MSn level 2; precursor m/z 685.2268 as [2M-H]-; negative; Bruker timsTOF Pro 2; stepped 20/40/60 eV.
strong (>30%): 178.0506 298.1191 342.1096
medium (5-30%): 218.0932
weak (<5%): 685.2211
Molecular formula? C17H17N3O5
Assigned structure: O=C(O)c1ccc(CNC(=O)C2CC(=O)N(Cc3ccccn3)C2)o1
